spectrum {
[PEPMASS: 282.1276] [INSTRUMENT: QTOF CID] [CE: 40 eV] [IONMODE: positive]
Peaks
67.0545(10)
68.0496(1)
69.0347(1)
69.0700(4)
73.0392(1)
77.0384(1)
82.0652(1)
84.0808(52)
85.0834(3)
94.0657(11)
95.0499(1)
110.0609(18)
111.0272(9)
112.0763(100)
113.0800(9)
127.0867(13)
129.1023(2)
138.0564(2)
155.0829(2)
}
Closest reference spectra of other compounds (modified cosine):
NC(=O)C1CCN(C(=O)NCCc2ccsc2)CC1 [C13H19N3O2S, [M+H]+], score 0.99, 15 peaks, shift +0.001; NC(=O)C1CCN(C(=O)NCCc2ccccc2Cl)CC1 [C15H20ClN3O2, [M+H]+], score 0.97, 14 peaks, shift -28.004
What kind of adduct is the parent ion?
[M+H]+
What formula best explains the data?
C13H19N3O2S
Neutral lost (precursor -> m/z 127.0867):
C7H9NOS
Which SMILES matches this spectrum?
NC(=O)C1CCN(C(=O)NCCc2cccs2)CC1
Proper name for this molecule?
N1-[2-(thiophen-2-yl)ethyl]piperidine-1,4-dicarboxamide
